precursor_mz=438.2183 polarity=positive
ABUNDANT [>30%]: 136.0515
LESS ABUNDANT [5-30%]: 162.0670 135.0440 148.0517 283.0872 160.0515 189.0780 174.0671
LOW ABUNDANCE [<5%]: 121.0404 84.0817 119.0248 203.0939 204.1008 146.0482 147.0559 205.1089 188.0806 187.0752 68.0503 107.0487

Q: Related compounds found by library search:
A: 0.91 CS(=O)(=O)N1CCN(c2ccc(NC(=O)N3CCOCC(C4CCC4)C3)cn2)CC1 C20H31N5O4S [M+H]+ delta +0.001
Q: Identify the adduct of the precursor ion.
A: [M+H]+
Q: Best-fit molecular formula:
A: C20H31N5O4S
Q: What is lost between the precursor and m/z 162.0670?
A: C12H24N2O3S
Q: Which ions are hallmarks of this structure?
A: 84.0817 = tetrahydropyridinium (piperidine type)
Q: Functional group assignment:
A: sulfonamide, urea, pyridine, piperidine, piperazine
Q: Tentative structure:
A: CS(=O)(=O)N1CCN(c2ccc(NC(=O)N3CCCC(OCC4CC4)C3)cn2)CC1
Q: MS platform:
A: Bruker timsTOF Pro 2
Q: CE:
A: 60 eV
Q: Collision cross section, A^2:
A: 208.3
